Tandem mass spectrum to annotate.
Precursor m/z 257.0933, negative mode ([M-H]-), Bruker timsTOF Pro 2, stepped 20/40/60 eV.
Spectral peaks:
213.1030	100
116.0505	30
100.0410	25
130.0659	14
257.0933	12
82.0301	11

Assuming [M-H]-, what neutral mass results? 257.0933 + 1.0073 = 258.1006 Da.
Against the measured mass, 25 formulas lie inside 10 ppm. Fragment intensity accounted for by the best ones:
C14H14N2O3 +0.5 ppm, 100%
C11H15FN2O4 -3.9 ppm, 100%
C8H15N6O2P +4.5 ppm, 100%
C7H11FN8O2 +6.5 ppm, 100%
C7H19N2O6P +9.7 ppm, 94%
Fragment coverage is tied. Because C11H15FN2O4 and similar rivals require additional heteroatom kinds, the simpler C14H14N2O3 is chosen (+0.5 ppm; RDBE 9).
What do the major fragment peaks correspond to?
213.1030 C13H13N2O-, loss of carbon dioxide (CO2)
130.0659 C9H8N-, loss of C5H5NO3
116.0505 C8H6N-, loss of C6H7NO3
100.0410 C4H6NO2-, loss of C10H7NO
82.0301 C4H4NO-, loss of C10H9NO2
Answer: C14H14N2O3, O=C(O)C1CN(C(=O)Cn2ccc3ccccc32)C1
